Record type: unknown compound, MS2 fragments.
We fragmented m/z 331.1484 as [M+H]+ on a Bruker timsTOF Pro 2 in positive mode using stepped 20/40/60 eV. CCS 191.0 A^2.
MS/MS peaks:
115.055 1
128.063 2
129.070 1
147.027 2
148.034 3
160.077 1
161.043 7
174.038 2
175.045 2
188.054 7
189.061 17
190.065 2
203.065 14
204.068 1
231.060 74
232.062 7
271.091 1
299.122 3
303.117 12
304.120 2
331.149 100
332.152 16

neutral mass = 330.1402
precursor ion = C18H23N2O2S+
fragments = 231.060 C12H11N2OS+, 203.065 C11H11N2S+, 189.061 C11H11NS+
formula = C18H22N2O2S
rdbe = 9
groups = amide, methoxy, benzene ring, thiazole
name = 2-(1-methoxycyclobutyl)-N-{[4-(4-methyl-1,3-thiazol-5-yl)phenyl]methyl}acetamide
smiles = c1(C)ncsc1-c1ccc(CNC(=O)CC2(OC)CCC2)cc1
